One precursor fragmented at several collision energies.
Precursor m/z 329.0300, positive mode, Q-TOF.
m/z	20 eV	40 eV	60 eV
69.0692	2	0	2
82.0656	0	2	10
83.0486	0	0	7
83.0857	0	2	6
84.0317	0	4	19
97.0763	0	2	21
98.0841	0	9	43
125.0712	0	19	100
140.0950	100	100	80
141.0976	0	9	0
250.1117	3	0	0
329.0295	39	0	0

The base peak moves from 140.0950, C7H12N2O+, at the lowest energy to 125.0712, C6H9N2O+, at the highest.
1. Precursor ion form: [M+H]+
2. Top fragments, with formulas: 140.0950 C7H12N2O+, 125.0712 C6H9N2O+, 98.0841 C5H10N2+, 97.0763 C5H9N2+, 84.0317 C3H4N2O+
3. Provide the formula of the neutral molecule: C13H14BrFN2O2
4. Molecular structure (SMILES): CC(C)(C)c1nnc(COc2ccc(Br)cc2F)o1
